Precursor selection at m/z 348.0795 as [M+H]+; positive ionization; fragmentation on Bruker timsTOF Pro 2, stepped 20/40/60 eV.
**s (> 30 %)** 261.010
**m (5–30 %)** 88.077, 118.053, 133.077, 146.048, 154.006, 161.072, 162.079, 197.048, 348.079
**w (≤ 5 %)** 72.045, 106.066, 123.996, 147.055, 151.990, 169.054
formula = C13H18ClN3O4S
smiles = COC1CN(S(=O)(=O)Nc2ccc(C(=O)N(C)C)c(Cl)c2)C1
